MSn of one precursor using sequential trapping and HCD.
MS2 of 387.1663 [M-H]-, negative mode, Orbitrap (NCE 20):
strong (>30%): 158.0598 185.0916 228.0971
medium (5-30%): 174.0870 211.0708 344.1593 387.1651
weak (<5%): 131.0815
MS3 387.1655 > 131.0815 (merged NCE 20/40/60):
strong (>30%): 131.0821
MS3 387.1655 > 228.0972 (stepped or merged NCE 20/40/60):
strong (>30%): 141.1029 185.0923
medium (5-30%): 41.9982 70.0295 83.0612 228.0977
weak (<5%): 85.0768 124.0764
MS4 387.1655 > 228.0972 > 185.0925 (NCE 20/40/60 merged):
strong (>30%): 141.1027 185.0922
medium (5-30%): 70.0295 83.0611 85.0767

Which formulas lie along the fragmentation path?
C19H23N4O5- -(C10H9NO)-> C9H14N3O4- -(CHNO)-> C8H13N2O3-
{"formula": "C19H24N4O5", "smiles": "CC(=O)c1cn(CCC(=O)NC(CCCNC(N)=O)C(=O)O)c2ccccc12"}
